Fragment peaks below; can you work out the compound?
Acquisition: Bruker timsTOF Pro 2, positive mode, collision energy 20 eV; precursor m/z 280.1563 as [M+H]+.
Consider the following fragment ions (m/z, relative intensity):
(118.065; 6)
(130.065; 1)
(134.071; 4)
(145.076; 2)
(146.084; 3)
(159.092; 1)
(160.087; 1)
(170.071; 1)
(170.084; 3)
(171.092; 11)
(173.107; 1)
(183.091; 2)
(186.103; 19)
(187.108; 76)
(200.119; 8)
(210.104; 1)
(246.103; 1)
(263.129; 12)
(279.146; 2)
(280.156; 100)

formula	C16H17N5
groups	aniline nitrogen; benzene ring; pyrazole; pyrimidine
smiles	Cc1nn(-c2ccccc2)c(C)c1NCc1ncccn1
